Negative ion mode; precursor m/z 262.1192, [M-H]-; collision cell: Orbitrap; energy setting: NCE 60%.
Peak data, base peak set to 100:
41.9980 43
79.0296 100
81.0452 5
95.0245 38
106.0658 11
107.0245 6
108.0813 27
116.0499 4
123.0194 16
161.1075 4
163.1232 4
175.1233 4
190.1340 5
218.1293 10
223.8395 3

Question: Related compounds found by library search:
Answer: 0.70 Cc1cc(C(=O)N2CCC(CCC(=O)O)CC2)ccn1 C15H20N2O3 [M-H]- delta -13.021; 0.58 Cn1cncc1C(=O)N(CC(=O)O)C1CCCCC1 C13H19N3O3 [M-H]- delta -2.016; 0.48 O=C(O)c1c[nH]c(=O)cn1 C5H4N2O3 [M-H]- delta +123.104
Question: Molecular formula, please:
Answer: C13H17N3O3
Question: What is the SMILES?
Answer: C1CCCCC1C(NC(=O)c1cnccn1)C(=O)O
